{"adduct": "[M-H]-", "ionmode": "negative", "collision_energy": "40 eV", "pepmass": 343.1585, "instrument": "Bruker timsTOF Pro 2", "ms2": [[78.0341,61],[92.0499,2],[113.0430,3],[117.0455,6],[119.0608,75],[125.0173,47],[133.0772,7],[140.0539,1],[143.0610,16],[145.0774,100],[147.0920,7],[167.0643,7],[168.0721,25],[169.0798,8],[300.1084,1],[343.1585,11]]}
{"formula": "C18H24N4OS", "smiles": "Cc1nc(CC(C)C)c(NC(=O)N2CCCC2c2ccncc2)s1"}
